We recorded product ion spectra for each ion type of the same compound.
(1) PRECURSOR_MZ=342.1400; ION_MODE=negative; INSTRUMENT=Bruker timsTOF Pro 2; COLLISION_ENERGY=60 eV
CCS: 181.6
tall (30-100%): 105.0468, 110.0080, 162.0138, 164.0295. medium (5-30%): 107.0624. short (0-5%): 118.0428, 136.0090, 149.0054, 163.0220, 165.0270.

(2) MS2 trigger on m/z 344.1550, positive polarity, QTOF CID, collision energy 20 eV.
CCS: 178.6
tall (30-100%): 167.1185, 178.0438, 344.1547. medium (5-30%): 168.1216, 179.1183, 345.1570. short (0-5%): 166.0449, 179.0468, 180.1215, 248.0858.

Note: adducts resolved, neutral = 343.1473 from 342.1400 as [M-H]-, 343.1477 from 344.1550 as [M+H]+.
Which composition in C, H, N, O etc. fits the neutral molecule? C17H21N5OS. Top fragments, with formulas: from the [M-H]- precursor, 164.0295 C7H6N3S-; 162.0138 C7H4N3S-; 136.0090 C6H4N2S-; 107.0624 C6H7N2-; 105.0468 C6H5N2-. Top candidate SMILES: CCn1nccc1C1OCCC1CNc1ncnc2sc(C)cc12.
